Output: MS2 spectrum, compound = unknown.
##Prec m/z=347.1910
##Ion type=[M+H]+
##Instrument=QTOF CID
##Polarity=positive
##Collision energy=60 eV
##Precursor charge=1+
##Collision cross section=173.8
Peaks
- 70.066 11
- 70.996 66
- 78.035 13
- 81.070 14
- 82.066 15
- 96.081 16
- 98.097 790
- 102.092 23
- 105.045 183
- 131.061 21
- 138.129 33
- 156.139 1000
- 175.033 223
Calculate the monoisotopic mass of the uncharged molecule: 346.1827. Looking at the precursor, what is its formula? C18H27N4OS+. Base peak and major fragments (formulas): 175.033 C9H7N2S+, 156.139 C9H18NO+, 138.129 C9H16N+, 98.097 C6H12N+. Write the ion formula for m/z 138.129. C9H16N+. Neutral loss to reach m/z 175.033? C9H20N2O. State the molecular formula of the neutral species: C18H26N4OS. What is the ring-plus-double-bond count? 8. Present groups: alcohol; secondary amine; tertiary amine; pyridine; piperidine; thiazole. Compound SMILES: CC(O)CN1CCC(CNCc2csc(-c3ccccn3)n2)CC1.
